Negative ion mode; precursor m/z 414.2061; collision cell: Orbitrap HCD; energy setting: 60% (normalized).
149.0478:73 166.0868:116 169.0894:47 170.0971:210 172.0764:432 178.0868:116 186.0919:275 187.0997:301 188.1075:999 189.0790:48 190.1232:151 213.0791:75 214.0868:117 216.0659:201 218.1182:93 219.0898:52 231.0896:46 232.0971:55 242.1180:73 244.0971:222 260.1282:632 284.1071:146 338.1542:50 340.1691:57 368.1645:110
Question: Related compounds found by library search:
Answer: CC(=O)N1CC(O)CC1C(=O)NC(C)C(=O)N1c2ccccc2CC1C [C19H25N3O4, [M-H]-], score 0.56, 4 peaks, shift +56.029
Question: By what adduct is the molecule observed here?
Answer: [M-H]-
Question: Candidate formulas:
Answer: C16H31F2N3O7 (+0.9 ppm), C17H27F2N7O3 (-2.3 ppm), C23H25N7O (+3.2 ppm), C27H29NO3 (-3.3 ppm); 42 CHNOPSFCl formulas within 5 ppm
Question: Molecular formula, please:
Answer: C27H29NO3
Question: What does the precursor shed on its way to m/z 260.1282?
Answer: C12H10
Question: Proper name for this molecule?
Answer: ITD-1
Question: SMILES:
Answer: CCOC(=O)C1=C(C)NC2=C(C(=O)CC(C)(C)C2)C1c1ccc(-c2ccccc2)cc1
